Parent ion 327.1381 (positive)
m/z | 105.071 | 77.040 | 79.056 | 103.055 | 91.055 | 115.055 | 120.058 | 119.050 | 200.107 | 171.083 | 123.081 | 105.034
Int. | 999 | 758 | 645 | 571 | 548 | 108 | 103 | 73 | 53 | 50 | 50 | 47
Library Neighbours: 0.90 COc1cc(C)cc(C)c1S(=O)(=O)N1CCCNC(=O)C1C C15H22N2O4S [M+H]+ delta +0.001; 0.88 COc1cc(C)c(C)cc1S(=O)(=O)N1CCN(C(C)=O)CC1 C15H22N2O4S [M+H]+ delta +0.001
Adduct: [M+H]+
Formula: C15H22N2O4S
Fragments: 105.071 C8H9+; 103.055 C8H7+; 91.055 C7H7+; 79.056 C6H7+; 77.040 C6H5+
Diagnostic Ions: 77.040 = phenyl
Smiles: COc1c(C)cc(S(=O)(=O)N2CC(C)C(C(N)=O)C2)cc1C
Instrument: Bruker timsTOF Pro 2
Collision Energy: 60 eV
Ccs: 174.7
